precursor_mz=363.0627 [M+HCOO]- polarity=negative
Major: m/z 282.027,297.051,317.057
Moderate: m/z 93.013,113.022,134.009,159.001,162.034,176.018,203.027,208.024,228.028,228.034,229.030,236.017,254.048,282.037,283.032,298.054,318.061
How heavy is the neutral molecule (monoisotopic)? 318.0638. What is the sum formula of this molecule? C16H12F2N2OS. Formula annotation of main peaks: 317.057 C16H11F2N2OS-, 297.051 C16H10FN2OS-, 282.027 C15H7FN2OS-. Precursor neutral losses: CH2O2 (formic acid from the adduct) to 317.057. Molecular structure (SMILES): CC(NC(=O)c1ccc2ncsc2c1)c1cccc(F)c1F. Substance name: N-[1-(2,3-difluorophenyl)ethyl]-1,3-benzothiazole-6-carboxamide. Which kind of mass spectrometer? Bruker timsTOF Pro 2. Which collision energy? 20/40/60 eV combined. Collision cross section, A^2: 181.1.
